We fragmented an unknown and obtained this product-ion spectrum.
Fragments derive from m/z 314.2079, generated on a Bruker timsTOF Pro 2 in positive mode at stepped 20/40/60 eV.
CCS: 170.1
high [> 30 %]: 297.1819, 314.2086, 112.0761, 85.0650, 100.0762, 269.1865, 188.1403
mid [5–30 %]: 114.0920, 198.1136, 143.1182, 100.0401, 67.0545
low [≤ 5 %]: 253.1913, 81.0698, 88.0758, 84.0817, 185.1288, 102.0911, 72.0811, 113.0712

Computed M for [M+H]+: 314.2079 - 1.0073 = 313.2006
Within 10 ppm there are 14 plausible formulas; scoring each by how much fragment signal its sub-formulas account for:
C15H27N3O4 +1.5 ppm, 100%
C13H29F2N3OS +2.2 ppm, 70%
C9H28N7O3P +4.8 ppm, 79%
Formula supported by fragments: C15H27N3O4, +1.5 ppm, RDBE 4.
Annotated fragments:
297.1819 C15H25N2O4+, loss of ammonia (H3N)
269.1865 C14H25N2O3+, loss of formamide (or NH3 + CO) (CH3NO)
112.0761 C6H10NO+, loss of C9H18N2O3
100.0762 C5H10NO+, loss of C10H18N2O3; methylene-morpholinium
85.0650 C5H9O+, loss of C10H19N3O3
Explained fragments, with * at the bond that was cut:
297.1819 *C(=O)CN(CC1CN(C)CCO1)C(=O)CC1CCCCO1
269.1865 *CN(CC1CN(C)CCO1)C(=O)CC1CCCCO1
112.0761 *CC1CN(C)CCO1
100.0762 *C1CN(C)CCO1
Verdict: NC(=O)CN(CC1CN(C)CCO1)C(=O)CC1CCCCO1 (formula C15H27N3O4).
